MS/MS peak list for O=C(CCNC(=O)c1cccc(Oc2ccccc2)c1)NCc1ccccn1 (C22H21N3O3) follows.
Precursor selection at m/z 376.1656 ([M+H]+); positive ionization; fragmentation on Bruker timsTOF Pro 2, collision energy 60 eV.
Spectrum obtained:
92.0500; 0.30 "C6H6N+"
109.0769; 0.08 "C6H9N2+"
115.0549; 0.29
141.0704; 1.00 "C11H9+"
168.0574; 0.03
169.0654; 0.20 "C12H9O+"
197.0609; 0.40 "C13H9O2+"
